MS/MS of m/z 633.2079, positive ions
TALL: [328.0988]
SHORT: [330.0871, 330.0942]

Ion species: [2M+Na]+
Uncharged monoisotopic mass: 305.1086
Provide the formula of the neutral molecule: C16H19NO3S
Fragment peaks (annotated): 328.0988 C16H19NNaO3S+
Instrument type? Bruker timsTOF Pro 2
CE: 40 eV
Collision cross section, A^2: 250.2
